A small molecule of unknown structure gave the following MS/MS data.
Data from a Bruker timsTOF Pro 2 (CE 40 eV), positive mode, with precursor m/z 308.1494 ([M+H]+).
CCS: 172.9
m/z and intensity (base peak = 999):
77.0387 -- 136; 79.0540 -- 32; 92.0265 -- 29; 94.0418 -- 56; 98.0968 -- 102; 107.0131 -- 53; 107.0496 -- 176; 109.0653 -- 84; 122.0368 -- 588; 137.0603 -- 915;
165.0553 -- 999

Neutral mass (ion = [M+H]+): 308.1494 - 1.0073 = 307.1421 Da.
Taking C16H21NO5 from the 25 candidates at 10 ppm (+0.5 ppm error, RDBE 7).
Explained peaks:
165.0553 C9H9O3+, loss of C7H13NO2
137.0603 C8H9O2+, loss of C8H13NO3
122.0368 C7H6O2+, loss of C9H16NO3
109.0653 C7H9O+, loss of C9H13NO4
107.0496 C7H7O+, loss of C9H15NO4
98.0968 C6H12N+, loss of C10H10O5
77.0387 C6H5+, loss of C10H17NO5; phenyl
Final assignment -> 1-(3,5-dimethoxybenzamido)cyclohexane-1-carboxylic acid, C16H21NO5, c1c(OC)cc(OC)cc1C(=O)NC1(C(=O)O)CCCCC1
